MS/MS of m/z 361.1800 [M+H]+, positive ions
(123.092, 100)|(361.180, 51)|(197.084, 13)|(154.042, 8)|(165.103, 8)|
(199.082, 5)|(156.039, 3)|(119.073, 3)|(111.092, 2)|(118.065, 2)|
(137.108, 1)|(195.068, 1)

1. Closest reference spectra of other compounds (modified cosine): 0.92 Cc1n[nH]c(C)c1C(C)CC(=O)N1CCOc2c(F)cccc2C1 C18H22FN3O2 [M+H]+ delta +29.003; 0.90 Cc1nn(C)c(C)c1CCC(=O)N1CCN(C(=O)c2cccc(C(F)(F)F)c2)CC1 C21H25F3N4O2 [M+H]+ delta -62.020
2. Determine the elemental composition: C19H25ClN4O
3. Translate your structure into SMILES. Cc1nn(C)c(C)c1CCC(=O)N1CCN(c2ccccc2Cl)CC1
4. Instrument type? Bruker timsTOF Pro 2
5. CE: 20/40/60 eV combined
6. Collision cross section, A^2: 191.4
